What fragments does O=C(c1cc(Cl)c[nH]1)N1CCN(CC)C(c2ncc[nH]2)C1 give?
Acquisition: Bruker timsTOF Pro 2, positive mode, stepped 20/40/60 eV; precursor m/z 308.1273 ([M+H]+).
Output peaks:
#m/z	Intensity	assignment
113.108	100	C6H13N2+
240.090	69	C11H15ClN3O+
69.045	25	C3H5N2+
84.081	22	C5H10N+
84.068	15	C4H8N2+
111.092	14	C6H11N2+
308.128	13	C14H19ClN5O+
112.100	9	C6H12N2+
127.990	7	C5H3ClNO+
83.061	5	C4H7N2+
97.076	4	C5H9N2+
181.146	4	C9H17N4+
CCS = 170.9
